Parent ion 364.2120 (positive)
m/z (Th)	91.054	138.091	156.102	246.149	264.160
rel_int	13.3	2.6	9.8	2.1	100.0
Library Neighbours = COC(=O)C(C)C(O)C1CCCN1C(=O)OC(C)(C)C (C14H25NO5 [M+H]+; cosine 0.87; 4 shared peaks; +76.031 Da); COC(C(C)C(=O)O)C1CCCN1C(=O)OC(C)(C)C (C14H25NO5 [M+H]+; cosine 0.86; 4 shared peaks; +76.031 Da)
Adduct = [M+H]+
Neutral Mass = 363.2046
Formula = C20H29NO5
Precursor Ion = C20H30NO5+
Diagnostic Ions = 91.054 = benzyl/tropylium
Smiles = CC(C(=O)OCc1ccccc1)C(O)C1CCCN1C(=O)OC(C)(C)C
Instrument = Orbitrap ID-X
Collision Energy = NCE 20
